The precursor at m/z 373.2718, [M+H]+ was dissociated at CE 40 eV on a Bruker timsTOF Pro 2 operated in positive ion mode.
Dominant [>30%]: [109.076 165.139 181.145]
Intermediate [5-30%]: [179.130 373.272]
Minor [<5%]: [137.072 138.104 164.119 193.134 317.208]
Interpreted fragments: 181.145 C9H17N4+; 165.139 C10H17N2+; 109.076 C6H9N2+. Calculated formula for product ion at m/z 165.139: C10H17N2+. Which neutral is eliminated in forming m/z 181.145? C11H16N2O. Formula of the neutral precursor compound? C20H32N6O. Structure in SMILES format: CCc1nc(C2CCN(C(=O)Cc3c(C)nn(CC(C)C)c3C)CC2)n[nH]1.
